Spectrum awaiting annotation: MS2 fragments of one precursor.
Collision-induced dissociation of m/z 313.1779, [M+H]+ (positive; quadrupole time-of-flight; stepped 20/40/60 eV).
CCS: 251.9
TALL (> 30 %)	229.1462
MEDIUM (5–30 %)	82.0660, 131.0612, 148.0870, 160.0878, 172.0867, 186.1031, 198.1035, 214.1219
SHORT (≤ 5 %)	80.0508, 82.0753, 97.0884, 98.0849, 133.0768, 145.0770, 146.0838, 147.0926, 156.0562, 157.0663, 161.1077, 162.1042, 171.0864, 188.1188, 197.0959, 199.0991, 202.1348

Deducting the [M+H]+ adduct from the precursor gives 313.1779 - 1.0073 = 312.1706 Da.
31 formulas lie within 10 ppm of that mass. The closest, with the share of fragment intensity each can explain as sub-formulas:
C13H21FN6O2 -1.2 ppm, 87%
C16H20N6O +2.4 ppm, 99%
C14H25N4O2P -2.8 ppm, 82%
C11H26FN4O3P -6.5 ppm, 72%
The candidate C16H20N6O wins on explained fragment intensity; error +2.4 ppm, RDBE 10.
Fragment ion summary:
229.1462 C13H17N4+, loss of C3H4N2O
198.1035 C12H12N3+, loss of C4H9N3O
186.1031 C11H12N3+, loss of C5H9N3O
172.0867 C10H10N3+, loss of C6H11N3O
160.0878 C9H10N3+, loss of C7H11N3O
131.0612 C8H7N2+, loss of C8H14N4O
82.0660 C5H8N+, loss of C11H13N5O
Fragment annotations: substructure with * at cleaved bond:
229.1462 *C1CN(c2nc(C)cc(C)c2C#N)CCN1C
186.1031 *CCN(C*)c1nc(C)cc(C)c1C#N
131.0612 *c1nc(C)cc(C)c1C#N
It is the C16H20N6O compound drawn as Cc1cc(C)c(C#N)c(N2CCN(C)C(c3nc(C)no3)C2)n1.
